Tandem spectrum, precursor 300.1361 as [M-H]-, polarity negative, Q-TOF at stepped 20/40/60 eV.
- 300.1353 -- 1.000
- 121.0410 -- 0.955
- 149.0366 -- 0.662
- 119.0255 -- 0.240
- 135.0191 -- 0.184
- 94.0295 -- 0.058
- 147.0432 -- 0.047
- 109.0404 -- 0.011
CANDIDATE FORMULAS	C16H19N3O3 (+2.4 ppm), C13H26ClF2NS (-2.9 ppm), C15H24ClNO3 (-3.6 ppm), C8H24ClN7OS (-5.9 ppm); 30 CHNOPSFCl formulas within 10 ppm
FORMULA	C16H19N3O3
SMILES	O=C(Cn1c(=O)oc2cccnc21)NCCC1=CCCCC1
